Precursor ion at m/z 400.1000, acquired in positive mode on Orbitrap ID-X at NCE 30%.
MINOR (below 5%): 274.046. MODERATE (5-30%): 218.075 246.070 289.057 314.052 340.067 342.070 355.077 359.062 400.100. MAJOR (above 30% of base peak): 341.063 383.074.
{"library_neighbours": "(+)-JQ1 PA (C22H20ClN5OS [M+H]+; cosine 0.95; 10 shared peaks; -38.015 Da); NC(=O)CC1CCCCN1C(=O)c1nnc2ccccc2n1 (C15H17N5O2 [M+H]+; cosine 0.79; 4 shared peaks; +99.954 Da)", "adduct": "[M+H]+", "neutral_mass": "399.0921", "candidate_formulas": "C10H20F3N3O8S (+1.0 ppm), C13H17ClF3N5O4 (+1.5 ppm), C19H18ClN5OS (+1.7 ppm), C19H20F3NOS2 (-2.8 ppm), C17H20ClFN3O3P (+3.1 ppm); 89 CHNOPSFCl formulas within 5 ppm", "formula": "C19H18ClN5OS", "fragments": "383.074 C19H16ClN4OS+, 355.077 C18H16ClN4S+, 341.063 C17H14ClN4S+, 246.070 C12H12N3OS+, 218.075 C11H12N3S+", "smiles": "n12c(C)nnc1C(CC(N)=O)N=C(c1ccc(Cl)cc1)c1c-2sc(C)c1C"}
